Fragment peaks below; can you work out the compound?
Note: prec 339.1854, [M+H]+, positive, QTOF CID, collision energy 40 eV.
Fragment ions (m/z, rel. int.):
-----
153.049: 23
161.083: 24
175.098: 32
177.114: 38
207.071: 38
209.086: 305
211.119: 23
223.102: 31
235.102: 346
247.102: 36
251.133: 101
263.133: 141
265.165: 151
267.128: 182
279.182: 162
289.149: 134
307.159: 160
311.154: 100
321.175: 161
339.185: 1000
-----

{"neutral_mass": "338.1776", "formula": "C16H26N4O2S", "rdbe": "6", "groups": "methoxy, aniline nitrogen, thioether, morpholine, pyrimidine", "smiles": "C(OC)C1CN(c2cc(N3CCSCC3)ncn2)CC(C)(C)O1"}
